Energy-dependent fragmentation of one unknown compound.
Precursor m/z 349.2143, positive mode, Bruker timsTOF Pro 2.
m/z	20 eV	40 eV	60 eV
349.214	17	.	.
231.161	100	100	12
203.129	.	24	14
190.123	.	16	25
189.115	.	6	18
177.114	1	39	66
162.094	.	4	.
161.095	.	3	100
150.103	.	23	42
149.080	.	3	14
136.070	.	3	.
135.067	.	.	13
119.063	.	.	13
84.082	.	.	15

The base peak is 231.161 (C13H19N4+) when the collision energy is low and 161.095 (C9H11N3+) when it is high.
adduct: [M+H]+
formula: C20H24N6
smiles: c1ccc2c(c1)ncn2CC1CCCN1c1cc(NCC2CC2)ncn1
